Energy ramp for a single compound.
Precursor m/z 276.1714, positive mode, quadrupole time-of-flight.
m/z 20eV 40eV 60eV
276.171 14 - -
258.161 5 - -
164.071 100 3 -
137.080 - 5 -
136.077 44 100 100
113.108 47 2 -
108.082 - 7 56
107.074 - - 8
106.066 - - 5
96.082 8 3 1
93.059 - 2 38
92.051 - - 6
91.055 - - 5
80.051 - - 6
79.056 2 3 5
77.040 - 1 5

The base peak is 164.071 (C9H10NO2+) when the collision energy is low and 136.077 (C8H10NO+) when it is high.
Q: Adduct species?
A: [M+H]+
Q: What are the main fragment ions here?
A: 164.071 C9H10NO2+; 136.077 C8H10NO+; 113.108 C6H13N2+; 108.082 C7H10N+; 93.059 C6H7N+
Q: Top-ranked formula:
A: C15H21N3O2
Q: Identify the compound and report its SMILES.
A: Cc1cc(C)c(CC(=O)N2CC3CCC3(N)C2)c(=O)[nH]1
